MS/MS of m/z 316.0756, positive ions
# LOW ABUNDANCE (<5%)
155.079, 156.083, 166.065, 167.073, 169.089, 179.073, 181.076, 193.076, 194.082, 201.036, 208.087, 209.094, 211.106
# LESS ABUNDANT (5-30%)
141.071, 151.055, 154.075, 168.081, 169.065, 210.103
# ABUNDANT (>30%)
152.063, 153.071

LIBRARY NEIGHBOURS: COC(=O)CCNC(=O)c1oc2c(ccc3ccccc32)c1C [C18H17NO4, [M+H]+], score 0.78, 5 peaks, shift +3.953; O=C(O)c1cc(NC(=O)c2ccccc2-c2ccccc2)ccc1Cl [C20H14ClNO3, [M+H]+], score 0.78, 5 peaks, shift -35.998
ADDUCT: [M+H]+
FORMULA: C15H13N3O3S
SMILES: Cc1nc(NS(=O)(=O)c2ccc(-c3ccccc3)cc2)no1
INSTRUMENT: Bruker timsTOF Pro 2
COLLISION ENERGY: 40 eV
CCS: 175.5
